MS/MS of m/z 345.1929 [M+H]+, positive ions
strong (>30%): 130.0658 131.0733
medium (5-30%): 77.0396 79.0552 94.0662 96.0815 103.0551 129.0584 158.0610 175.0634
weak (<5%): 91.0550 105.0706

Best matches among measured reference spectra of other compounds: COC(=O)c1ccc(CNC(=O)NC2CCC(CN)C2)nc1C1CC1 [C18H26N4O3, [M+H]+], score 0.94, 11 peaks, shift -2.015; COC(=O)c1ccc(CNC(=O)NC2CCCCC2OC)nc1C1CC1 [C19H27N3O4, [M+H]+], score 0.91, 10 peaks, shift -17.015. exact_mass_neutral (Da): 344.1848. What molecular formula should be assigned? C18H24N4O3. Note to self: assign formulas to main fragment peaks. 158.0610 C10H8NO+; 131.0733 C9H9N+; 130.0658 C9H8N+; 129.0584 C9H7N+; 103.0551 C8H7+; 96.0815 C6H10N+; 79.0552 C6H7+; 77.0396 C6H5+. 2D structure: COC(=O)c1ccc(CNC(=O)NCC23CC(CN2)C3)nc1C1CC1. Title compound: methyl 6-({[({2-azabicyclo[2.1.1]hexan-1-yl}methyl)carbamoyl]amino}methyl)-2-cyclopropylpyridine-3-carboxylate. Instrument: Bruker timsTOF Pro 2. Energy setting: 60 eV. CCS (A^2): 185.7.
